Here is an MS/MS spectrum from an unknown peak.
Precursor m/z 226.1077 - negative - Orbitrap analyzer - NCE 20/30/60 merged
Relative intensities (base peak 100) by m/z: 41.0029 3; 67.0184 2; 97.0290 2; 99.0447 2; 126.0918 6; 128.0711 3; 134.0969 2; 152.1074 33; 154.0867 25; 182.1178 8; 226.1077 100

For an [M-H]- ion, the uncharged species has mass 226.1077 + 1.0073 = 227.1150 Da.
Of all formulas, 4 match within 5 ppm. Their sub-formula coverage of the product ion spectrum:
C6H18ClN5O2 +0.3 ppm, 0%
C9H19F2NOS -2.5 ppm, 10%
C12H18FNS +2.5 ppm, 3%
C11H17NO4 -3.4 ppm, 100%
Fragment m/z 154.0867 (C8H12NO2-) is derivable from C11H17NO4 only; C9H19F2NOS lacks the atoms for it.
C11H17NO4 is favoured by the fragmentation data (-3.4 ppm; RDBE 4).
Observed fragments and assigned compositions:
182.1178 C10H16NO2-, loss of carbon dioxide (CO2)
154.0867 C8H12NO2-, loss of C3H4O2
152.1074 C9H14NO-, loss of C2H2O3
128.0711 C6H10NO2-, loss of C5H6O2
126.0918 C7H12NO-, loss of C4H4O3
Compound: O=C(O)C1CCCCN1C(=O)C1CCCO1; Formula: C11H17NO4
